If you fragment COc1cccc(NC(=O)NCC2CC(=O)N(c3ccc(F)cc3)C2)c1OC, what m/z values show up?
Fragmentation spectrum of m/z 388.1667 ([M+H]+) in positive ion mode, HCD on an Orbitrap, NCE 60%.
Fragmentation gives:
55.0539=34 C4H7+; 94.0646=49 C6H8N+; 96.0439=31 C5H6NO+; 98.0596=73 C5H8NO+; 121.0518=53 C7H7NO+; 122.0595=35 C7H8NO+; 124.0388=48 C6H6NO2+; 124.0552=32 C7H7FN+; 139.0623=1000 C7H9NO2+; 154.0857=197 C8H12NO2+; 192.0815=56 C11H11FNO+
